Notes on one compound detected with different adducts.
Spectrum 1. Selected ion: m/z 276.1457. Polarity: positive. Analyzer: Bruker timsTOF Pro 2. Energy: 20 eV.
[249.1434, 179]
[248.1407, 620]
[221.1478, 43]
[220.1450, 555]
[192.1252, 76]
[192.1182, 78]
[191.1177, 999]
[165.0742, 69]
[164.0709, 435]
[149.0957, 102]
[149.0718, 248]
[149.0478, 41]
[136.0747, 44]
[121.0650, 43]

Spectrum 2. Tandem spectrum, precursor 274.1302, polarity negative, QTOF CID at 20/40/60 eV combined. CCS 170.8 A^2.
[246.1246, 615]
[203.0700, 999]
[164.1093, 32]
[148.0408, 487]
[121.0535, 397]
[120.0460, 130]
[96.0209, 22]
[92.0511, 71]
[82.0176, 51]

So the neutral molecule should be 275.1384 from 276.1457 as [M+H]+, 275.1375 from 274.1302 as [M-H]-.
Formula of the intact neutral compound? C13H17N5O2. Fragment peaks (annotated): from the [M-H]- precursor, 164.1093 C10H14NO-, 148.0408 C8H6NO2-, 120.0460 C7H6NO-, 92.0511 C6H6N-. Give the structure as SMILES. CCCOc1ccc(NC(=O)Cn2cnnn2)c(C)c1.
